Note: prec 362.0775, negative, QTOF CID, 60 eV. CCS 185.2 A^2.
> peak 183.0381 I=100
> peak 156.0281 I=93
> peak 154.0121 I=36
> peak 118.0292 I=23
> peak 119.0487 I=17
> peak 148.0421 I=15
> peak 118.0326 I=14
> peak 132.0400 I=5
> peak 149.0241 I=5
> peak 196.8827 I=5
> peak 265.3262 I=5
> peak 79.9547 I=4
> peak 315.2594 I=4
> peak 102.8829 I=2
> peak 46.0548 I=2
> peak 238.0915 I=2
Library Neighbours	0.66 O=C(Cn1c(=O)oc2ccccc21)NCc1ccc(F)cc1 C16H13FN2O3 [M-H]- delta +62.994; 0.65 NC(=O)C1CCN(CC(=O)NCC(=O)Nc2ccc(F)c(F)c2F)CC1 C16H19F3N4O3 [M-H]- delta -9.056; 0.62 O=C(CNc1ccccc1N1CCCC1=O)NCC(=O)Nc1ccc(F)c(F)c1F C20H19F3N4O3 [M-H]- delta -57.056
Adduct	[M-H]-
Formula	C17H12F3N3O3
Precursor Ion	C17H11F3N3O3-
Fragments	183.0381 C8H5F2N2O-; 118.0292 C7H4NO-
Smiles	O=C(Cc1noc2ccccc12)NCC(=O)Nc1ccc(F)c(F)c1F
Name	2-(1,2-benzoxazol-3-yl)-N-{[(2,3,4-trifluorophenyl)carbamoyl]methyl}acetamide
